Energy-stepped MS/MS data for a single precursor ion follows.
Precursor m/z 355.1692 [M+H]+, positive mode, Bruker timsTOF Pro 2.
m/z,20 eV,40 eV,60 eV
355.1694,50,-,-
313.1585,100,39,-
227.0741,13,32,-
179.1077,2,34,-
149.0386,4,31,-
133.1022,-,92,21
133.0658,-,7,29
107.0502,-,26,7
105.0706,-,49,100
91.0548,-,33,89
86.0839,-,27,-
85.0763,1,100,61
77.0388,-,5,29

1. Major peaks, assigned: 313.1585 C15H25N2O3S+; 227.0741 C11H15O3S+; 133.1022 C10H13+; 107.0502 C7H7O+; 91.0548 C7H7+; 86.0839 C4H10N2+; 85.0763 C4H9N2+; 77.0388 C6H5+
2. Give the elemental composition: C17H26N2O4S
3. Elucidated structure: COc1ccc(C(C)(C)C)cc1S(=O)(=O)N1CCN(C(C)=O)CC1
